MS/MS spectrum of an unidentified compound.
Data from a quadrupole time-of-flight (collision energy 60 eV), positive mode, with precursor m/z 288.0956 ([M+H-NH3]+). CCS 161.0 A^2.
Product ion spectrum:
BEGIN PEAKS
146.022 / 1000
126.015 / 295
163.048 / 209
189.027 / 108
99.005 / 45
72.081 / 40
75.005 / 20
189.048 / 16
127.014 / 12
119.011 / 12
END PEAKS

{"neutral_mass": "304.1147", "precursor_ion": "C12H13F3N3O2+", "formula": "C12H15F3N4O2", "rdbe": "6", "groups": "amide, urea, pyridine, trifluoromethyl", "smiles": "C(F)(F)(F)c1ccnc(NC(=O)NCC(C)(C)C(N)=O)c1", "name": "2,2-dimethyl-3-({[4-(trifluoromethyl)pyridin-2-yl]carbamoyl}amino)propanamide"}
